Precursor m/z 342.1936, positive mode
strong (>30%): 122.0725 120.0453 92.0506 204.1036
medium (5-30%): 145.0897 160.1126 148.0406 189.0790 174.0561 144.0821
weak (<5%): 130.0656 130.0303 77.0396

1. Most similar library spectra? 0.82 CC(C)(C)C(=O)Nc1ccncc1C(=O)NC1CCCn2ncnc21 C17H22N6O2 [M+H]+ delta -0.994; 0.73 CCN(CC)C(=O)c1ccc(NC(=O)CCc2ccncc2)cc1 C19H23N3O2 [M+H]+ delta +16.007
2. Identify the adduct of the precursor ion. [M+H]+
3. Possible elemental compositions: C14H31NO6S (-2.6 ppm), C18H23N5O2 (+3.4 ppm), C23H23N3 (-8.4 ppm), C11H28FN7S2 (+9.3 ppm); 31 CHNOPSFCl formulas within 10 ppm
4. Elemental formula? C18H23N5O2
5. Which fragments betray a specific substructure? 77.0396 = phenyl
6. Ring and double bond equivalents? 10
7. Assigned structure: CC(C)(C)C(=O)Nc1ccccc1C(=O)NC1CCCn2ncnc21
8. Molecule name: 2-(2,2-dimethylpropanamido)-N-{5H,6H,7H,8H-[1,2,4]triazolo[1,5-a]pyridin-8-yl}benzamide
9. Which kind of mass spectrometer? Bruker timsTOF Pro 2
10. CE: 60 eV
